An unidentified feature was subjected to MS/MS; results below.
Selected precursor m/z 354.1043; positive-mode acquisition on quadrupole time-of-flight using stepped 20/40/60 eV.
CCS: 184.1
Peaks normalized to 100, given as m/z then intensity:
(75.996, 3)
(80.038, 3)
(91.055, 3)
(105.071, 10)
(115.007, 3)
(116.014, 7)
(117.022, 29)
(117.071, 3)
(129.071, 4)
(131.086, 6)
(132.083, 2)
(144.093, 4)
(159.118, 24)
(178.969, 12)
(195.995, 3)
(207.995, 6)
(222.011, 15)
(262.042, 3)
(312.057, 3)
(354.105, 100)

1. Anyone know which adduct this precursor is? [M+H]+
2. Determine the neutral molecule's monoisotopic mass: 353.0965
3. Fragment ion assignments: 178.969 C4H4ClN2O2S+, 159.118 C12H15+, 117.022 C4H6ClN2+
4. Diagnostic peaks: 91.055 = benzyl/tropylium
5. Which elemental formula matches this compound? C16H20ClN3O2S
6. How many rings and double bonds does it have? 8
7. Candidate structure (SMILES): C1C(c2ccccc2C)CC(C)N1S(=O)(=O)c1c(Cl)cnn1C
